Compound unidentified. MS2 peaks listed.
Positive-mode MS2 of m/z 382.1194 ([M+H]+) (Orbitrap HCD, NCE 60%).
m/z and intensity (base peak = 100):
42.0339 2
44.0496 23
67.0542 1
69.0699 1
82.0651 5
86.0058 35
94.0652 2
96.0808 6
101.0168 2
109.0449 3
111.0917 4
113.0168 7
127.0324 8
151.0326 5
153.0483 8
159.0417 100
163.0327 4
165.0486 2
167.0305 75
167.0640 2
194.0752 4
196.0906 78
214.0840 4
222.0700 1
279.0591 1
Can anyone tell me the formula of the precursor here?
C18H19F3N3OS+
How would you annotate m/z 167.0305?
C9H5F2O+
Provide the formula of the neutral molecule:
C18H18F3N3OS
What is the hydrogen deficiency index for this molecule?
10
Substructure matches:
amide; aniline nitrogen; benzene ring; pyrrolidine; thiazole; trifluoromethyl
Proposed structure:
O=C(Cc1ccc(C(F)(F)F)cc1)N1CC2CN(c3nccs3)CC2C1
Identify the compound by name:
1-[5-(1,3-thiazol-2-yl)-octahydropyrrolo[3,4-c]pyrrol-2-yl]-2-[4-(trifluoromethyl)phenyl]ethan-1-one
